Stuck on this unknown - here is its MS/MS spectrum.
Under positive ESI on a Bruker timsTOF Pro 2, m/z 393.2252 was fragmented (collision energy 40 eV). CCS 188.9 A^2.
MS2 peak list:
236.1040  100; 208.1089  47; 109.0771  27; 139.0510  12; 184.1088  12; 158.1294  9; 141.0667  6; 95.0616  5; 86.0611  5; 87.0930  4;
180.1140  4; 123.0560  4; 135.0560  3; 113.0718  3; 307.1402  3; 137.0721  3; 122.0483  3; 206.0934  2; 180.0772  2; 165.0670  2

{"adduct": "[M+H]+", "formula": "C18H28N6O4", "groups": "amide; lactam; secondary amine; piperazine; morpholine; pyrazole", "smiles": "C1CNCCN1C(=O)CN(C)C(=O)C1OCC(=O)N(CC)C1c1cnn(C)c1"}
